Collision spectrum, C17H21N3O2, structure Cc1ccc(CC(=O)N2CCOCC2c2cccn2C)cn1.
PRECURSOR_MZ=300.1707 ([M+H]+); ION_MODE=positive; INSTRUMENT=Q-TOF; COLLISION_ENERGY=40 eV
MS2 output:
below 5%: 77.039,79.055,94.066
5-30%: 86.061,96.081,124.076
above 30% of base peak: 106.066,107.073,134.060,177.103
Collision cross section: 169.1
